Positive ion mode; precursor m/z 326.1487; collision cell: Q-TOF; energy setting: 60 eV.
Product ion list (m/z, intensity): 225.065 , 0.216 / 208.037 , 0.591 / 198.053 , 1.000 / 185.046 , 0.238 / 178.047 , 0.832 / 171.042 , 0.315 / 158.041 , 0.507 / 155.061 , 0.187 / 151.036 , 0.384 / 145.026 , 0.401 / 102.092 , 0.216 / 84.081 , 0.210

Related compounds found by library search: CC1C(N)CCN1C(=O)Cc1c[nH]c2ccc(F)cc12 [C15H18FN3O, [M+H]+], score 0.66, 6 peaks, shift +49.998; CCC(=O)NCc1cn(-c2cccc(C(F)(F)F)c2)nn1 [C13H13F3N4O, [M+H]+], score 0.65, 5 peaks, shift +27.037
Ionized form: [M+H]+
What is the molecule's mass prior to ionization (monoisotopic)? 325.1402
Formulas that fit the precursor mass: C13H28ClN3S2 (+0.3 ppm), C16H18F3N3O (+3.8 ppm), C14H15N9O (+4.5 ppm), C11H25ClN5O2P (-6.2 ppm), C12H25Cl2N5O (-6.7 ppm); 37 CHNOPSFCl formulas within 10 ppm
What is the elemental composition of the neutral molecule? C16H18F3N3O
For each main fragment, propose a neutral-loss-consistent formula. 208.037 C11H5F3N+, 145.026 C7H4F3+, 102.092 C5H12NO+
Proposed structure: OC1CCC(NCc2c[nH]nc2-c2ccc(C(F)(F)F)cc2)C1
